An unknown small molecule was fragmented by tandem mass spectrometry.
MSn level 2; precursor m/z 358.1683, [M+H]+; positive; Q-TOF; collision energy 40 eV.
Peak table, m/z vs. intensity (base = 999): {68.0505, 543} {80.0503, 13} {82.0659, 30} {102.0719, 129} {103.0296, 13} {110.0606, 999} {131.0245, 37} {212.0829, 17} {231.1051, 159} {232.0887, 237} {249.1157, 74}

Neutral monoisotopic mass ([M+H]+): 358.1683 - 1.0073 = 357.1610 Da
formula_candidates=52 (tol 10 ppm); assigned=C18H20FN5O2; error=+2.6 ppm; rdbe=11
Main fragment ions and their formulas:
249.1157 C12H14FN4O+, loss of C6H7NO
232.0887 C12H11FN3O+, loss of C6H10N2O
231.1051 C12H12FN4+, loss of C6H9NO2
131.0245 C7H3N2O+, loss of C11H18FN3O
102.0719 C5H9FN+, loss of C13H12N4O2
68.0505 C4H6N+, loss of C14H15FN4O2
Give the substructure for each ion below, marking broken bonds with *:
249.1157 *N1CC(F)CC1CNC(=O)c1ccc(C#N)cn1
232.0887 *CC(F)CC(*)CNC(=O)c1ccc(C#N)cn1
131.0245 *C(=O)c1ccc(C#N)cn1
Compound: Cc1noc(C)c1CN1CC(F)CC1CNC(=O)c1ccc(C#N)cn1; Formula: C18H20FN5O2
